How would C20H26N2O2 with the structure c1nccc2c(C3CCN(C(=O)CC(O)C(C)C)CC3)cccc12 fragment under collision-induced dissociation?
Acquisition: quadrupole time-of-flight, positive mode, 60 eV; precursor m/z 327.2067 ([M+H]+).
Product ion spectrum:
over 30%:
170.0973 [C12H12N+], 168.0813 [C12H10N+], 158.0971 [C11H12N+], 156.0815 [C11H10N+], 142.0659 [C10H8N+]
5 to 30%:
213.1391 [C14H17N2+], 154.0661 [C11H8N+], 143.0742 [C10H9N+]
